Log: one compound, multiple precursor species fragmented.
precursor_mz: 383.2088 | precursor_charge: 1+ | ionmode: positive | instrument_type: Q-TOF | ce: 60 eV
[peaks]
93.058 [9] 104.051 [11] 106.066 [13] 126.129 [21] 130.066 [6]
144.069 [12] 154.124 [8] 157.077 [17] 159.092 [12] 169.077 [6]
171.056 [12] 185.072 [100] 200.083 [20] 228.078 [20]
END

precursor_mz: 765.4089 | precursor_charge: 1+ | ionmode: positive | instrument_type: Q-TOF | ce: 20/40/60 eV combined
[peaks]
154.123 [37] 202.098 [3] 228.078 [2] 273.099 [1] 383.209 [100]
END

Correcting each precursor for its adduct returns 382.2015 from 383.2088 as [M+H]+; 382.2008 from 765.4089 as [2M+H]+.
FORMULA: C21H26N4O3
FRAGMENTS: from the [2M+H]+ precursor, 383.209 C21H27N4O3+; 202.098 C11H12N3O+; 154.123 C9H16NO+
SMILES: Cc1cc(Oc2ncccn2)ccc1NC(=O)C(=O)N1CC(C)CCCC1C
